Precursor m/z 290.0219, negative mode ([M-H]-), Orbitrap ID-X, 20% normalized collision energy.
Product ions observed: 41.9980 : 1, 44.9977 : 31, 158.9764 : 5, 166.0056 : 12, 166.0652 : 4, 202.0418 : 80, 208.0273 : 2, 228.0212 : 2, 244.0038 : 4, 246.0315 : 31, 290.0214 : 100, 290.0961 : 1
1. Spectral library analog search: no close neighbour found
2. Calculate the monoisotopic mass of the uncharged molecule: 291.0298
3. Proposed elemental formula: C14H10ClNO4
4. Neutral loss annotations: CO2 (carbon dioxide) to 246.0315
5. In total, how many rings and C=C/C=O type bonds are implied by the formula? 10
6. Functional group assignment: carboxylic acid; aniline nitrogen; benzene ring; aryl chloride
7. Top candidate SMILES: O=C(O)c1ccccc1Nc1cc(Cl)ccc1C(=O)O
8. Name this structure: Lobenzarit
